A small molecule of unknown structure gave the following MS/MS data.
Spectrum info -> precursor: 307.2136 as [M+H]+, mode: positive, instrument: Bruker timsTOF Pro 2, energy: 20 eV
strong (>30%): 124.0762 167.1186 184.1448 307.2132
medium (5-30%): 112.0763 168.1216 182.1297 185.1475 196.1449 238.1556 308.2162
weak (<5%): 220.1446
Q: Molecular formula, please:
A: C16H26N4O2
Q: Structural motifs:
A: tertiary amine, urea, pyrrolidine
Q: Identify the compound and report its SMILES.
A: N1(C(=O)NCc2cnc(CCC)o2)CCC2(CCN(C)C2)C1
